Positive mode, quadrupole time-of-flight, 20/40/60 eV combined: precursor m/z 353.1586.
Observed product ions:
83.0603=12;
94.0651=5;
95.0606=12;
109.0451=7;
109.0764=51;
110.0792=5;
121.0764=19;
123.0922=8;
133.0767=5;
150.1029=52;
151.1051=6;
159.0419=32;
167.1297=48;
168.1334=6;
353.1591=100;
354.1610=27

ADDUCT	[M+H]+
NEUTRAL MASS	352.1511
FORMULA	C17H19F3N4O
RDBE	9
GROUPS	amide, primary amine, benzene ring, pyrrolidine, imidazole, trifluoromethyl
SMILES	Cn1cnc(C2CN(C(=O)Cc3ccccc3C(F)(F)F)CC2N)c1
